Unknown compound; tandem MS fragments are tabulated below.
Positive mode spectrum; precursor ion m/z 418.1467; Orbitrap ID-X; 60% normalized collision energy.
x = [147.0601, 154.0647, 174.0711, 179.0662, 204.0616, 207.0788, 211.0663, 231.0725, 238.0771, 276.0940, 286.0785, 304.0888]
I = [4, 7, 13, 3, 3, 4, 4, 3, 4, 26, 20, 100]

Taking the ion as [M+H]+, the neutral mass is 418.1467 - 1.0073 = 417.1394 Da.
Formula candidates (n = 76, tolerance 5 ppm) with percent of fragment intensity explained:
C16H25FN5O3PS -1.3 ppm, 84%
C19H24N5O2PS +1.4 ppm, 83%
C23H17F2N5O -1.7 ppm, 100%
C14H28FN3O6S2 -2.2 ppm, 83%
C15H19ClF3N9 -2.4 ppm, 96%
Given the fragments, C23H17F2N5O is the most plausible formula (-1.7 ppm; RDBE 17).
Product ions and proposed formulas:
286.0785 C15H10F2N3O+, loss of C8H8N2
238.0771 C14H9FN3+, loss of C9H9FN2O
207.0788 C13H9N3+, loss of C10H9F2N2O
Substructures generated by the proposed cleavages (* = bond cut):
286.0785 *C(=O)c1cnn2c(C(F)F)cc(-c3ccc(C)cc3)nc12
207.0788 *c1cnn2c(*)cc(-c3ccc(C)cc3)nc12
What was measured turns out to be Cc1ccc(-c2cc(C(F)F)n3ncc(C(=O)n4c(C)nc5ccccc54)c3n2)cc1, i.e. C23H17F2N5O.
